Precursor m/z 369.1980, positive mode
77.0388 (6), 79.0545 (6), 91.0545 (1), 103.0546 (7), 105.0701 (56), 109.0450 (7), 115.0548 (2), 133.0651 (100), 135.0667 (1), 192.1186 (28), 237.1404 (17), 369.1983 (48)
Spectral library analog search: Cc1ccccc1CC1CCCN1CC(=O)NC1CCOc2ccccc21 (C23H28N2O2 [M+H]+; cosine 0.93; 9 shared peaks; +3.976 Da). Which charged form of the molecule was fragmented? [M+H]+. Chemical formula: C22H25FN2O2. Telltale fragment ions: 109.0450 = fluorobenzyl, 77.0388 = phenyl. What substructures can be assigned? amide; tertiary amine; benzene ring; pyrrolidine; aryl fluoride. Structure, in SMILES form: O=C(CN1CCCC1Cc1ccc(F)cc1)NC1CCOc2ccccc21. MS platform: Bruker timsTOF Pro 2. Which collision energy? 20/40/60 eV combined. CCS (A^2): 188.9.
